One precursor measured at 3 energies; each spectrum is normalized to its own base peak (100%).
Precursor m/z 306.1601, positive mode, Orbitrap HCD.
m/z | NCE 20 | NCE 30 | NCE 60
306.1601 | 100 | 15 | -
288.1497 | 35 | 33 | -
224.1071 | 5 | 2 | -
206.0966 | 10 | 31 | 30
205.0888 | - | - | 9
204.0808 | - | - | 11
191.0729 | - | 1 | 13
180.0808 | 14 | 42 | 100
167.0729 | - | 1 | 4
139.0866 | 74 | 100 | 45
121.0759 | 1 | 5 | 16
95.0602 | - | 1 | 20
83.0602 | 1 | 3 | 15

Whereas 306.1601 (C19H20N3O+) is the most intense fragment under gentle conditions, 180.0808 (C13H10N+) prevails under harsh ones.
{"adduct": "[M+H]+", "formula": "C19H19N3O", "smiles": "c1cccc2c3ccccc3n(CC(O)Cn3ccc(C)n3)c12"}
